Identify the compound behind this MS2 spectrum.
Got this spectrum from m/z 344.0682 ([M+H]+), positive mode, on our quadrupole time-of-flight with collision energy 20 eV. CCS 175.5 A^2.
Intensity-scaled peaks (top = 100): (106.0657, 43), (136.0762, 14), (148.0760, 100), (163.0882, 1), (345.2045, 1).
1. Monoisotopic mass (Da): 343.0602
2. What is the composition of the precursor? C14H13F3N3O2S+
3. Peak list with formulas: 148.0760 C9H10NO+, 136.0762 C8H10NO+
4. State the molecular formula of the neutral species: C14H12F3N3O2S
5. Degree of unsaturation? 9
6. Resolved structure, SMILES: CC(=O)Nc1ccc(CNC(=O)c2scnc2C(F)(F)F)cc1
